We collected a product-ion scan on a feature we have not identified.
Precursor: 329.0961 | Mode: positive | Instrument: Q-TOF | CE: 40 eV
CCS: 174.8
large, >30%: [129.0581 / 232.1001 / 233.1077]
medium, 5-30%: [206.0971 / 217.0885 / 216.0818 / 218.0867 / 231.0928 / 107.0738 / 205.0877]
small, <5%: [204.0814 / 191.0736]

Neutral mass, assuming [M+H]+: 329.0961 - 1.0073 = 328.0888 Da.
Elemental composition C17H16N2O3S (+2.0 ppm, RDBE 11), picked from 79 formulas within 10 ppm.
With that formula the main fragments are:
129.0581 C9H7N+, loss of C8H10NO3S
107.0738 C7H9N+, loss of C10H8NO3S
Verdict: COCc1cccc(NS(=O)(=O)c2ccc3ncccc3c2)c1 (formula C17H16N2O3S).
